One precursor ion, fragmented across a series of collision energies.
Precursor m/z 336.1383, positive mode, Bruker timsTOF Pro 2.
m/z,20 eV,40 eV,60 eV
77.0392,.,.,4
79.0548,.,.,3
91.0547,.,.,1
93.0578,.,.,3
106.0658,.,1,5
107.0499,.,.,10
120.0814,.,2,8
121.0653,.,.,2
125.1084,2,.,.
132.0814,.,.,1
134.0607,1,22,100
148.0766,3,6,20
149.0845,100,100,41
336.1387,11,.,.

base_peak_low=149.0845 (C9H11NO+); base_peak_high=134.0607 (C8H8NO+)
- What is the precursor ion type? [M+H]+
- Determine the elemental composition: C16H21N3O3S
- Which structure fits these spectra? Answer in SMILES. Cc1ccc2c(c1)OCCN2S(=O)(=O)c1cn(CC(C)C)cn1
